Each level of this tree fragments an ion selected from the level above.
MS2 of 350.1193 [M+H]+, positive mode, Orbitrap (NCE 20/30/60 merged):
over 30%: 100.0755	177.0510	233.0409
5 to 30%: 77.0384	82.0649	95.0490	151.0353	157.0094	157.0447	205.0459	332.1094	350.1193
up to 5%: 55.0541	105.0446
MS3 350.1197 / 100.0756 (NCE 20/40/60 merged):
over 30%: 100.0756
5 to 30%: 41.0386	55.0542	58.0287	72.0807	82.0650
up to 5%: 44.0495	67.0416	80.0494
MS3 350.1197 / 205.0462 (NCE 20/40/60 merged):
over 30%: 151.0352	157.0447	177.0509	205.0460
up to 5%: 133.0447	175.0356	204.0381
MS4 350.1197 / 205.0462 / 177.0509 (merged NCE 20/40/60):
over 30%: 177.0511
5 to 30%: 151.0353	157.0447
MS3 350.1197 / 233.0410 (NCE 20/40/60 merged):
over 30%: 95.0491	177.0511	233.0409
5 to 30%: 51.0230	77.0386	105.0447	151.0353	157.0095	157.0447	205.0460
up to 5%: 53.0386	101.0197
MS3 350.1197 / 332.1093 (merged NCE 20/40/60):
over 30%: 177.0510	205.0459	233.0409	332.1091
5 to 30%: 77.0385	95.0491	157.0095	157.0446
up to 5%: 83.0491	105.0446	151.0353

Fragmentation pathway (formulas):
C18H18F2NO4+, minus C13H8F2O3 gives C5H10NO+
C18H18F2NO4+, minus C6H11NO3 gives C12H7F2O+, minus CO gives C11H7F2+
C18H18F2NO4+, minus C5H11NO2 gives C13H7F2O2+
C18H18F2NO4+, minus H2O gives C18H16F2NO3+
- What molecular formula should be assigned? C18H17F2NO4
- Connectivity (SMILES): O=C(c1cc(F)c(Oc2ccccc2)c(F)c1)N1CC(O)CC1CO
